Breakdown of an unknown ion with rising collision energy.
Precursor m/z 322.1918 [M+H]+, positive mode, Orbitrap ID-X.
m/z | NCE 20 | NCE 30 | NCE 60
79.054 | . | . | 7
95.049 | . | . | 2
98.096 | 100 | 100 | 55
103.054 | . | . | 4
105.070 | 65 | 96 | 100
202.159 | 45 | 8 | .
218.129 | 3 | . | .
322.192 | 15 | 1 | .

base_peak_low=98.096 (C6H12N+); base_peak_high=105.070 (C8H9+)
{"fragments": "202.159 C14H20N+; 105.070 C8H9+; 98.096 C6H12N+", "formula": "C20H23N3O", "smiles": "CC(c1ccccc1)N1CCC(COc2cc(C#N)ccn2)CC1"}
